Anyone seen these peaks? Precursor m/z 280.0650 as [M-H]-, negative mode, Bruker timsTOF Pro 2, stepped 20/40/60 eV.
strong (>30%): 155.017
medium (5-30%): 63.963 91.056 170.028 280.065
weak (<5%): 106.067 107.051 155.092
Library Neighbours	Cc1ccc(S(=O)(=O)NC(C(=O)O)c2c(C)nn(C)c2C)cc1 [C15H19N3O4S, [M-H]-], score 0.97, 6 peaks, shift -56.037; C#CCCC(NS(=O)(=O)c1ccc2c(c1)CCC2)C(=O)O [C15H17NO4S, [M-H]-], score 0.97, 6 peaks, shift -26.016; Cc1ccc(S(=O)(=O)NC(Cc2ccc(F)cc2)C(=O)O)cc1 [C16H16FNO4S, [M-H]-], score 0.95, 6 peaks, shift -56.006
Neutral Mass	281.0722
Formula	C13H15NO4S
Fragments	170.028 C7H8NO2S-; 155.017 C7H7O2S-; 91.056 C7H7-
Smiles	C#CCCC(NS(=O)(=O)c1ccc(C)cc1)C(=O)O
